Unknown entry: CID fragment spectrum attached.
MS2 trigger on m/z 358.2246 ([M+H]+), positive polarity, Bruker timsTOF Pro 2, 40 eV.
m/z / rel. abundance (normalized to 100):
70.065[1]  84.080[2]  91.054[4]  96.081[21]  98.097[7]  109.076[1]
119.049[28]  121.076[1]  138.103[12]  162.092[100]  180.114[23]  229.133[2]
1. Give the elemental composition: C19H27N5O2
2. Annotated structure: Cc1nc(CN2CCCC(NC(=O)c3ccccc3CN(C)C)C2)no1
